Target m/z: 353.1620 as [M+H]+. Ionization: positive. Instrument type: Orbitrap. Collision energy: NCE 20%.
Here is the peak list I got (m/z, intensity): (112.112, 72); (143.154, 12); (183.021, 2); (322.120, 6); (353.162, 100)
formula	C18H25ClN2O3
name	2-(8-chloro-2,3-dihydro-1,4-benzodioxin-6-yl)-1-{4-[2-(methylamino)ethyl]piperidin-1-yl}ethan-1-one
smiles	CNCCC1CCN(C(=O)Cc2cc(Cl)c3c(c2)OCCO3)CC1
